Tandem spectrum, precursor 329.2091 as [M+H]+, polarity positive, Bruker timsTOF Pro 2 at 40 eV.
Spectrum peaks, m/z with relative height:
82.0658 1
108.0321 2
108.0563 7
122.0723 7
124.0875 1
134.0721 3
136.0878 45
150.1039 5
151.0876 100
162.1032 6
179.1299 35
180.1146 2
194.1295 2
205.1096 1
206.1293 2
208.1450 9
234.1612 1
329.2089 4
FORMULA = C17H24N6O
SMILES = CC(C)Cc1cc(C(=O)N2CCCN(c3cccnn3)CC2)[nH]n1
